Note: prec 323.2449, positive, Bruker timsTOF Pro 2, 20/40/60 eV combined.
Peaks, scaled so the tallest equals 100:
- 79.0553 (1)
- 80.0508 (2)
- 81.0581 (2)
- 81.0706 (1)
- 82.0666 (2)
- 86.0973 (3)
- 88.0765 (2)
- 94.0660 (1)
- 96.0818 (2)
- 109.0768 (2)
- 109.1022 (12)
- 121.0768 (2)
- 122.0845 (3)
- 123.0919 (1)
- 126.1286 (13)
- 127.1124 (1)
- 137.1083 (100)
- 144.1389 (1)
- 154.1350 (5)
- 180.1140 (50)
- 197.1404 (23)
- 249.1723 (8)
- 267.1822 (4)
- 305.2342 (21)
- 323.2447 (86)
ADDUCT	[M+H]+
NEUTRAL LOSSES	H2O (water) to 305.2342
FORMULA	C17H30N4O2
SMILES	O1C(C)(C)CC(NC(=O)NCCc2c(C)nn(C)c2C)C1(C)C
